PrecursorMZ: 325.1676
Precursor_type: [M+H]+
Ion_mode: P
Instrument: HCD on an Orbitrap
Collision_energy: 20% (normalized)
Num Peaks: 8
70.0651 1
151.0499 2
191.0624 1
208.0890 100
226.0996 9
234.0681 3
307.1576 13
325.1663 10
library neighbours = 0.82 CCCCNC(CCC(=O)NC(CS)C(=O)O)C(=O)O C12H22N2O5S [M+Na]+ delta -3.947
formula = C17H25ClN2O2
smiles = CC(C)CNC(=O)N1CCC(C(O)c2ccc(Cl)cc2)CC1
